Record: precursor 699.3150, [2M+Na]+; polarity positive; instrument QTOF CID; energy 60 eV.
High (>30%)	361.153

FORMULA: C20H22N2O3
FRAGMENTS: 361.153 C20H22N2NaO3+
